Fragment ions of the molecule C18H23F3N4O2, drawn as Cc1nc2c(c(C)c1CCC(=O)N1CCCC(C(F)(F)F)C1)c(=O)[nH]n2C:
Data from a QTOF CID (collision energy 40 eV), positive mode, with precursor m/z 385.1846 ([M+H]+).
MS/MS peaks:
190.0984   100%
385.1857   18%
232.1089   9%
154.0850   3%
CCS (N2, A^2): 183.5
